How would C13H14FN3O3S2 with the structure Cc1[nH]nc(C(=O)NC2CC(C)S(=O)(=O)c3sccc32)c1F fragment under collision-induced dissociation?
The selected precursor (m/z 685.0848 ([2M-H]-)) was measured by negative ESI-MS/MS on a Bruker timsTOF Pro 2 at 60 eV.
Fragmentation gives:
[178.0339,24],
[146.9580,100] = C4H3O2S2-,
[82.9957,17] = C4H3S-
CCS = 237.3
